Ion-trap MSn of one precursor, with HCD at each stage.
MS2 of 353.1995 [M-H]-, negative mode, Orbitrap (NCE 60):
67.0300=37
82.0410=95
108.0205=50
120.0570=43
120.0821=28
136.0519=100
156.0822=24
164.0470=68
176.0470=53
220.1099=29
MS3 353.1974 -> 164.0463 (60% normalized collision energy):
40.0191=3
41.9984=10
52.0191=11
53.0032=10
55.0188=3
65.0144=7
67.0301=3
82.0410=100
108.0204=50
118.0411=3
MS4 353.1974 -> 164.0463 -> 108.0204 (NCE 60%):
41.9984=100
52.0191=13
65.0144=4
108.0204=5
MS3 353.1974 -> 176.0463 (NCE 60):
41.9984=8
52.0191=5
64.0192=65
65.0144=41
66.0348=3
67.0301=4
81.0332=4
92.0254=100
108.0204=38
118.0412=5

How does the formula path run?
C20H25N4O2- -(C13H19N)-> C7H6N3O2- -(C3H4O)-> C4H2N3O-
C20H25N4O2- -(C12H19N)-> C8H6N3O2-
Question: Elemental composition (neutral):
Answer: C20H26N4O2
Question: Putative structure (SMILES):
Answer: Cc1cccc(N2CC(C(=O)Nc3ccnn3C(C)(C)C)CC2=O)c1C
